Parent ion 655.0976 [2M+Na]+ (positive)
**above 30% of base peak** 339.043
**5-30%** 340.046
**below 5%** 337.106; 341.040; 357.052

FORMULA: C14H17ClO4S
RDBE: 6
INSTRUMENT: Bruker timsTOF Pro 2
COLLISION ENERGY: 20 eV
CCS: 250.0
